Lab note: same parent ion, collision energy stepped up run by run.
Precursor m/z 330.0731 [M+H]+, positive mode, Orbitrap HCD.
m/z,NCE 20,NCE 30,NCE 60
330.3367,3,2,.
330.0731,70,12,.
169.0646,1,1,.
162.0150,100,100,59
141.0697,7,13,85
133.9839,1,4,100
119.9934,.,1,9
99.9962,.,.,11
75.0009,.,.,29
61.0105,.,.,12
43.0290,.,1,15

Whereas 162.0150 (C4H8N3S2+) is the most intense fragment under gentle conditions, 133.9839 (C2H4N3S2+) prevails under harsh ones.
Q: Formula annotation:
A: C16H15N3OS2
Q: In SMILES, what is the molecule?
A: CCSc1nnc(NC(=O)Cc2cccc3ccccc23)s1
